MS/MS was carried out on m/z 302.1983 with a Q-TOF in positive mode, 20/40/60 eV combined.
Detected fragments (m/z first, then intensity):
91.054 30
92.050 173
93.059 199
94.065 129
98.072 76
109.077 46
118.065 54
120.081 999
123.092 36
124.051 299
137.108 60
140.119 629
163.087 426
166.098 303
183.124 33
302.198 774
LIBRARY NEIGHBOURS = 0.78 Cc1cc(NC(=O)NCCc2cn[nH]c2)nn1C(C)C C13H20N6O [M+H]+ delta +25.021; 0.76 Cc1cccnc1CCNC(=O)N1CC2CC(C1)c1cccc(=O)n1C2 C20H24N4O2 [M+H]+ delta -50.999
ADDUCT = [M+H]+
NEUTRAL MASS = 301.1903
CANDIDATE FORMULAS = C8H25ClFN9 (+1.6 ppm), C16H23N5O (+2.5 ppm), C16H31NS2 (+4.1 ppm), C10H25F2N5O3 (-5.1 ppm), C11H23F4N5 (+6.9 ppm); 10 CHNOPSFCl formulas within 10 ppm
FORMULA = C16H23N5O
SMILES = CC(Cc1cccnc1)NC(=O)Nc1cn(C)nc1C(C)C
